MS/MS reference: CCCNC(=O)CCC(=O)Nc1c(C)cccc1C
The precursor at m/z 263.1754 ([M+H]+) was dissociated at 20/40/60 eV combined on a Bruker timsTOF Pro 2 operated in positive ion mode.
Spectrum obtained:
[204.103,46] C12H14NO2+
[148.077,6] C9H10NO+
[142.087,100] C7H12NO2+
[114.092,7] C6H12NO+
[105.070,17] C8H9+
[103.054,6] C8H7+
[100.039,23] C4H6NO2+
[79.054,8]
